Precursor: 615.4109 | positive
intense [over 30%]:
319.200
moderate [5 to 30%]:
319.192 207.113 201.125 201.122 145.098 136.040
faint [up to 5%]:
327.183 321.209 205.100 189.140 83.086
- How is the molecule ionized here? [2M+Na]+
- MONOISOTOPIC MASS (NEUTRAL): 296.2100
- Predicted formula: C16H28N2O3
- Main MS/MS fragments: 319.200 C16H28N2NaO3+, 207.113 C11H15N2O2+, 145.098 C6H13N2O2+, 136.040 C7H6NO2+
- Compound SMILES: CCC(=O)N1CCC(NC(=O)COC2CCCC(C)C2)C1
- Instrument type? Bruker timsTOF Pro 2
- CE: 60 eV
- Collision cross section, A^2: 262.0
